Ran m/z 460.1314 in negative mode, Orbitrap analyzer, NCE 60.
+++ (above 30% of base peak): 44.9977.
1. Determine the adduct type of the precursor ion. [M+HCOO]-
2. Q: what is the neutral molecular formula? C18H26ClN3O4S
3. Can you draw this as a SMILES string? CS(=O)(=O)N1CCC(C(=O)N2CCC(COc3ccncc3Cl)CC2)CC1
